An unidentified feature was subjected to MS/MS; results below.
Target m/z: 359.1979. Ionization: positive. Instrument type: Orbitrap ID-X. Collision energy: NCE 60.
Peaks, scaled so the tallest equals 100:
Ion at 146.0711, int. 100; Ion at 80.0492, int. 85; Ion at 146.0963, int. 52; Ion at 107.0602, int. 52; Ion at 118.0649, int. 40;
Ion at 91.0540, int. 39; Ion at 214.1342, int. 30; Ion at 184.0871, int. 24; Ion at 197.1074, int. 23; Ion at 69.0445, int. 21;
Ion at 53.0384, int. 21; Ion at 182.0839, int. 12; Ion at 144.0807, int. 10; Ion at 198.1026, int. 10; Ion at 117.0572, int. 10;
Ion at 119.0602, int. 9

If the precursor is [M+H]+, then M = 359.1979 - 1.0073 = 358.1906 Da.
Formula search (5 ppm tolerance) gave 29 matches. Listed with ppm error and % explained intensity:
C21H22N6 +0.1 ppm, 100%
C13H26N8O2S +1.9 ppm, 82%
C18H23FN6O -3.1 ppm, 100%
C20H26N2O4 +3.8 ppm, 70%
C18H28F2N2OS +4.4 ppm, 63%
Tied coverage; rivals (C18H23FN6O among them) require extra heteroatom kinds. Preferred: C21H22N6, +0.1 ppm, RDBE 14.
Breaking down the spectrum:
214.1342 C13H16N3+, loss of C8H7N3
146.0711 C8H8N3+, loss of C13H15N3
107.0602 C6H7N2+, loss of C15H16N4
91.0540 C7H7+, loss of C14H16N6
80.0492 C5H6N+, loss of C16H17N5
These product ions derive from CCc1c(NCc2ncnn2-c2ccccc2)cnn1-c1ccccc1C, molecular formula C21H22N6.
Similar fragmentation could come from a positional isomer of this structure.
